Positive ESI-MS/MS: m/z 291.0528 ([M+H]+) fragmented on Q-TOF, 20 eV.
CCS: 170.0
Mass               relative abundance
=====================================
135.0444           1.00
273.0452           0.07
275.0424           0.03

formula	C14H11ClN2O3
fragments	273.0452 C14H10ClN2O2+; 135.0444 C8H7O2+
neutral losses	H2O (water) to 273.0452
smiles	O=C(O)c1cccc(CNC(=O)c2ccc(Cl)cn2)c1
